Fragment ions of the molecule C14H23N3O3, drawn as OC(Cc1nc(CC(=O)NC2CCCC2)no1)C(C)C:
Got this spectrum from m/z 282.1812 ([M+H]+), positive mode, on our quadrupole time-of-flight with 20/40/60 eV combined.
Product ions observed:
strong (>30%): 99.0557 [C4H7N2O+] 100.0508 [C3H6N3O+] 153.1029 [C8H13N2O+] 179.0819 [C9H11N2O2+] 196.1087 [C9H14N3O2+] 214.1191 [C9H16N3O3+] 282.1816 [C14H24N3O3+]
medium (5-30%): 69.0699 [C5H9+] 97.0399 [C4H5N2O+] 97.0652 [C6H9O+] 114.0919 [C6H12NO+] 125.0349 [C5H5N2O2+] 126.0308 [C4H4N3O2+] 142.0617 [C5H8N3O2+] 151.0867 [C8H11N2O+] 168.1135 [C8H14N3O+] 178.0980 [C9H12N3O+] 197.1045 210.1242 [C10H16N3O2+] 264.1711 [C14H22N3O2+]
